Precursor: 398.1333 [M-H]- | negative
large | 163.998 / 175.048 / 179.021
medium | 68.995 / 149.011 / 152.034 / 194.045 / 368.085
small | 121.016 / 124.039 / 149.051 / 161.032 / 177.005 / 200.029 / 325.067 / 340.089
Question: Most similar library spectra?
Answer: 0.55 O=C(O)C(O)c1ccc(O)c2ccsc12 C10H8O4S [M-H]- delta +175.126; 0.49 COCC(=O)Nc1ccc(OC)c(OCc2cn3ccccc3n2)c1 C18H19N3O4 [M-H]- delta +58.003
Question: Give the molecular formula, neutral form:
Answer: C18H20F3N3O4
Question: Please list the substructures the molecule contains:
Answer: amide, methoxy, benzene ring, pyrazole, trifluoromethyl
Question: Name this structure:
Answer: 2-[3-(trifluoromethyl)-5,6-dihydrocyclopenta[c]pyrazol-1(4H)-yl]-N-(3,4,5-trimethoxyphenyl)acetamide
Question: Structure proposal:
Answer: COc1cc(NC(=O)Cn2nc(C(F)(F)F)c3c2CCC3)cc(OC)c1OC
Question: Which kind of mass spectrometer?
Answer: Orbitrap ID-X
Question: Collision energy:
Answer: NCE 60
